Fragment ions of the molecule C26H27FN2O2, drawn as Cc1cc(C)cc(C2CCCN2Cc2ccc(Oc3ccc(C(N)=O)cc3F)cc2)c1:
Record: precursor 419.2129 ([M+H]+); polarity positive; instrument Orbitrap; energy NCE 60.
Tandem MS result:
153.0698; 0.03 C12H9+
173.0763; 0.10 C12H10F+
174.1278; 0.02 C12H16N+
199.0558; 0.02 C13H8FO+
201.0712; 0.02 C13H10FO+
244.0774; 1.00 C14H11FNO2+
